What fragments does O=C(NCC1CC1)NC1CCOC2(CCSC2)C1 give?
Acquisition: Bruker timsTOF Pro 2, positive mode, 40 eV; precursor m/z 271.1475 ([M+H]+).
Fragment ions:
Tall [>30%] | 105.0707, 97.0114, 93.0705, 79.0549, 74.0599
Medium [5-30%] | 77.0389, 113.0427, 95.0864, 111.0273, 139.0587, 85.0107, 157.0686, 91.0549, 103.0566, 99.0272, 81.0709
CCS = 164.1
